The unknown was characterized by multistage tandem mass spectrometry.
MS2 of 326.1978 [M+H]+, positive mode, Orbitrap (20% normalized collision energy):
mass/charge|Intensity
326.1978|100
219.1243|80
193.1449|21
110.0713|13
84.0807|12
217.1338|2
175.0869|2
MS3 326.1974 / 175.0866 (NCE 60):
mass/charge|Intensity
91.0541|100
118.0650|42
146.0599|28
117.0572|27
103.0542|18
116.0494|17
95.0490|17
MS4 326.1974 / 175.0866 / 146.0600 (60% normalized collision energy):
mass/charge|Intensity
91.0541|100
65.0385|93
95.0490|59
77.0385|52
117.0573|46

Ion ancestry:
C18H24N5O+, minus C8H13N3 gives C10H11N2O+, minus CH3N gives C9H8NO+
1. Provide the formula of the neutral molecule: C18H23N5O
2. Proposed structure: Cc1ccccc1NC(=O)N1CCC(N(C)c2ccncn2)CC1
